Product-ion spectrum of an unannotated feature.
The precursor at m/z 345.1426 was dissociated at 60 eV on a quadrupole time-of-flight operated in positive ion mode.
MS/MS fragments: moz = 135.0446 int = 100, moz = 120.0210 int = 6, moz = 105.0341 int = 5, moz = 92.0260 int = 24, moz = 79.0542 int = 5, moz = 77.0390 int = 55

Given [M+H]+, one obtains M = 345.1426 - 1.0073 = 344.1353 Da.
69 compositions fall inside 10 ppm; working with C16H19F3N2O3 (+1.6 ppm; RDBE 7).
Major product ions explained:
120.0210 C7H4O2+, loss of C9H16F3N2O
92.0260 C6H4O+, loss of C10H16F3N2O2
79.0542 C6H7+, loss of C10H13F3N2O3
77.0390 C6H5+, loss of C10H15F3N2O3; phenyl
Match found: C16H19F3N2O3 / COc1ccccc1C(=O)N1CC(NC(C)=O)CCC1C(F)(F)F
